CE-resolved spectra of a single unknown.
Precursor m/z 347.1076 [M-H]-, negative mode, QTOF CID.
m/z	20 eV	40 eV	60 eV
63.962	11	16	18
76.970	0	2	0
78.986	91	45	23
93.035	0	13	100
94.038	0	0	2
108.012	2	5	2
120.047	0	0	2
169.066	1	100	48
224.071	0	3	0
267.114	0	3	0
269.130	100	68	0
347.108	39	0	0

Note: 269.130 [C16H17N2O2-] is the top peak at low CE, replaced by 93.035 [C6H5O-] once the energy is high.
FRAGMENTS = 269.130 C16H17N2O2-; 169.066 C12H9O-; 93.035 C6H5O-; 78.986 CH3O2S-; 63.962 O2S-
FORMULA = C17H20N2O4S
NAME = 2-(N-methylmethanesulfonamido)-N-[(4-phenoxyphenyl)methyl]acetamide
SMILES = CN(CC(=O)NCc1ccc(Oc2ccccc2)cc1)S(C)(=O)=O
